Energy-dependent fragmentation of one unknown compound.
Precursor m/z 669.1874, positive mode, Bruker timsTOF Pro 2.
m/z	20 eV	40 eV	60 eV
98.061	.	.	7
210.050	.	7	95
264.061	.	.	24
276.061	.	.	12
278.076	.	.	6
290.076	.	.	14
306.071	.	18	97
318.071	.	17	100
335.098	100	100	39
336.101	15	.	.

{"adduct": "[2M+H]+", "formula": "C15H15FN4O2S", "smiles": "C1CC(C(=O)Nc2nnc(Cc3ccc(F)cc3)s2)CNC1=O", "name": "N-{5-[(4-fluorophenyl)methyl]-1,3,4-thiadiazol-2-yl}-6-oxopiperidine-3-carboxamide"}
